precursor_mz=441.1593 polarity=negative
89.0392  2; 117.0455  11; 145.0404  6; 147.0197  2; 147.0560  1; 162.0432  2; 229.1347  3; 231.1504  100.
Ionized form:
[M-H]-
Candidate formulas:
C22H26N4O4S (-2.0 ppm), C20H31ClF3O3P (+3.2 ppm), C18H29ClF2N2O6 (-3.7 ppm); 111 CHNOPSFCl formulas within 5 ppm
Which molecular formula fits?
C22H26N4O4S
Detected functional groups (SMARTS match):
amide, sulfonamide, benzene ring, piperidine, furan, pyrazole
Any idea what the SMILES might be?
Cc1cccc(CNC(=O)C2CCN(S(=O)(=O)c3ccc(-c4cc(C)[nH]n4)o3)CC2)c1
So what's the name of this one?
1-{[5-(3-METHYL-1H-PYRAZOL-5-YL)FURAN-2-YL]SULFONYL}-N-[(3-METHYLPHENYL)METHYL]PIPERIDINE-4-CARBOXAMIDE
MS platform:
Orbitrap ID-X
Energy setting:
NCE 60
